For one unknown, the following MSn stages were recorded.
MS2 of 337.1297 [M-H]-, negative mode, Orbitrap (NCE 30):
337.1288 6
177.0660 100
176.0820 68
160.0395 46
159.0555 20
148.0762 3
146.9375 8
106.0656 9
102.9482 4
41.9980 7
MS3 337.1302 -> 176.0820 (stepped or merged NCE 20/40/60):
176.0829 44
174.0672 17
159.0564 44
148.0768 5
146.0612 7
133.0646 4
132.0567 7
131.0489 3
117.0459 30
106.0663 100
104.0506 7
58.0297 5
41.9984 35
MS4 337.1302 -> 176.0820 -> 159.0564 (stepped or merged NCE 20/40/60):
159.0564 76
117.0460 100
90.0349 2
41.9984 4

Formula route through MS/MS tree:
C18H17N4O3- -(C9H7NO2)-> C9H10N3O- -(H3N)-> C9H7N2O-
FORMULA: C18H18N4O3
SMILES: CC(=O)Nc1ccc(C=NNC(=O)CNC(=O)c2ccccc2)cc1
NAME: N-(2-{2-[4-(acetylamino)benzylidene]hydrazino}-2-oxoethyl)benzamide
